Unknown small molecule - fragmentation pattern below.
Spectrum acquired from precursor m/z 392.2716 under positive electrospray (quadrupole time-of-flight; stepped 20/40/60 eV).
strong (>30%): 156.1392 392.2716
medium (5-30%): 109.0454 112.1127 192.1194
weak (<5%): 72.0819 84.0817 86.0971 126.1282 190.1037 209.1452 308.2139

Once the [M+H]+ adduct is accounted for, M = 392.2716 - 1.0073 = 391.2643 Da.
Searched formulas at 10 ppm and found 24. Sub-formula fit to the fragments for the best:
C22H34FN3O2 +2.1 ppm, 94%
C15H31F2N9O +6.0 ppm, 88%
C17H37N5O3S +6.7 ppm, 75%
C20H42NO2PS -7.8 ppm, 74%
best_formula=C22H34FN3O2 ppm_error=+2.1 rdbe=7
How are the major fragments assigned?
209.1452 C12H18FN2+, loss of C10H17NO2
192.1194 C12H15FN+, loss of C10H20N2O2
156.1392 C9H18NO+, loss of C13H17FN2O
112.1127 C7H14N+, loss of C15H21FN2O2
109.0454 C7H6F+, loss of C15H29N3O2; fluorobenzyl
Confirmed: CC(C)C(NC1CCOCC1)C(=O)NC1CCN(Cc2ccc(F)cc2)CC1 (C22H34FN3O2).
